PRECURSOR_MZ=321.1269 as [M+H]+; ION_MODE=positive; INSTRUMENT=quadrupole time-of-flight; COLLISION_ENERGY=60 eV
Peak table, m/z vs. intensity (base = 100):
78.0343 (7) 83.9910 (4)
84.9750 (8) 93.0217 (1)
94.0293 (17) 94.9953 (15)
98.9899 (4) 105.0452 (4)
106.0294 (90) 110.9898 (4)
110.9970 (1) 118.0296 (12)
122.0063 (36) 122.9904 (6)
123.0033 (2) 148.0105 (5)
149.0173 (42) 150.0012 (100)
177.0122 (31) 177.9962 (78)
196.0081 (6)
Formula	C16H20N2O3S
Smiles	CC(C)CC1COCCN1C(=O)c1csc(-c2ccoc2)n1
Name	4-[2-(furan-3-yl)-1,3-thiazole-4-carbonyl]-3-(2-methylpropyl)morpholine
